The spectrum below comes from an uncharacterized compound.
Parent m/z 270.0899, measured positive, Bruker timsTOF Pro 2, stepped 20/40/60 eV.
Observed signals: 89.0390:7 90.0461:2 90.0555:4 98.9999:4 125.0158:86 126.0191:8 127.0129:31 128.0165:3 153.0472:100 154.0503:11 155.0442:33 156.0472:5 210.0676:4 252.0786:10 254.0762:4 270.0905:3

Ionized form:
[M+H]+
Give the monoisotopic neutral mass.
269.0819
Composition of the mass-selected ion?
C13H17ClNO3+
Major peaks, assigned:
252.0786 C13H15ClNO2+, 210.0676 C11H13ClNO+, 153.0472 C9H10Cl+, 125.0158 C7H6Cl+, 90.0555 C3H8NO2+
Which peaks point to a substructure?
125.0158 = chlorobenzyl
MolecularFormula:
C13H16ClNO3
Candidate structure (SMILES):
c1(C(C)(C)C(=O)NCCC(=O)O)cccc(Cl)c1
